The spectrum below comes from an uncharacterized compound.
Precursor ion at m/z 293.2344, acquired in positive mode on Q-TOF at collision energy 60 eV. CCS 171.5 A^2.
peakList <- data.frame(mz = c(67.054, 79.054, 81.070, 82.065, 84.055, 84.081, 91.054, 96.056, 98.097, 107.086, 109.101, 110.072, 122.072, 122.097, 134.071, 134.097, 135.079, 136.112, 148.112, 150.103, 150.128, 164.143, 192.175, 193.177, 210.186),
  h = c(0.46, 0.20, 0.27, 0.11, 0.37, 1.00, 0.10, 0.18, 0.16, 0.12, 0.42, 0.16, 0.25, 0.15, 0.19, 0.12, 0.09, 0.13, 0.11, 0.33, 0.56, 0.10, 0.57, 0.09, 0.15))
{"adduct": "[M+H]+", "precursor_ion": "C16H29N4O+", "fragments": "192.175 C13H22N+, 150.128 C10H16N+, 150.103 C8H12N3+, 109.101 C8H13+, 84.081 C5H10N+, 84.055 C3H6N3+, 81.070 C6H9+, 67.054 C5H7+", "formula": "C16H28N4O", "rdbe": "5", "groups": "alcohol; tertiary amine; piperidine", "name": "4-methyl-1-{[2-(5-methyl-1H-1,2,4-triazol-3-yl)piperidin-1-yl]methyl}cyclohexan-1-ol", "smiles": "Cc1nc(C2CCCCN2CC2(O)CCC(C)CC2)n[nH]1"}
